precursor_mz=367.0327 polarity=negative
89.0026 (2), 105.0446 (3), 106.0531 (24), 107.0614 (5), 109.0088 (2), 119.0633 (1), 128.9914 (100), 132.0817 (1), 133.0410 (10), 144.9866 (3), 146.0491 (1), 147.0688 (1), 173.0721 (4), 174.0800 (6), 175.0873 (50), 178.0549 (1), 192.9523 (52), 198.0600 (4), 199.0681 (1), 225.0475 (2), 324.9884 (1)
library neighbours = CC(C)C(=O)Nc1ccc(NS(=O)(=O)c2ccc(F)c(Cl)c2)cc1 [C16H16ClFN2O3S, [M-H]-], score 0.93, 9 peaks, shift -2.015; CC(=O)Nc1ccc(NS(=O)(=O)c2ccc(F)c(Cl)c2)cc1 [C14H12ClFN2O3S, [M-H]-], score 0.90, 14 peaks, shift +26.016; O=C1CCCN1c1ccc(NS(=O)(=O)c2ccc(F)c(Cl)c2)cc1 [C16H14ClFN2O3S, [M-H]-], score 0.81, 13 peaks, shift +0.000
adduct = [M-H]-
candidate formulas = C13H17FO7S2 (0.0 ppm), C16H14ClFN2O3S (+0.6 ppm), C14H13N2O8P (-2.7 ppm), C15H3F3N8O (+4.9 ppm), C12H4N10O5 (+9.1 ppm); 182 CHNOPSFCl formulas within 10 ppm
formula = C16H14ClFN2O3S
precursor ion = C16H13ClFN2O3S-
smiles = O=C(Nc1ccc(NS(=O)(=O)c2ccc(F)c(Cl)c2)cc1)C1CC1
instrument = Bruker timsTOF Pro 2
collision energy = 60 eV
ccs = 183.4
